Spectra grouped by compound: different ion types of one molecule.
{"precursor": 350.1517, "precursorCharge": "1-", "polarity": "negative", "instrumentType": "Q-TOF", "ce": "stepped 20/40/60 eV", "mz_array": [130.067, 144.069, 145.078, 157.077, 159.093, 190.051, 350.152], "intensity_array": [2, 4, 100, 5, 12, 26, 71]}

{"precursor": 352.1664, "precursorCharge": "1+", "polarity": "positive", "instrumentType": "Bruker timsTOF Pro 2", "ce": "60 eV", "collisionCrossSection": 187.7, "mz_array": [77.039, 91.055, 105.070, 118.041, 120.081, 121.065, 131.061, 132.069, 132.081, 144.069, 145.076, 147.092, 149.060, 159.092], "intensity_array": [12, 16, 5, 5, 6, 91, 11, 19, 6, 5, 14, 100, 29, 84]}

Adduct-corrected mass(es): 351.1590 from 350.1517 as [M-H]-; 351.1591 from 352.1664 as [M+H]+.
formula: C20H21N3O3
fragments: from the [M+H]+ precursor, 159.092 C10H11N2+; 149.060 C9H9O2+; 147.092 C9H11N2+; 132.069 C8H8N2+; 121.065 C8H9O+
smiles: COC(=O)c1ccc(CNC(=O)Cn2cnc3cc(C)c(C)cc32)cc1
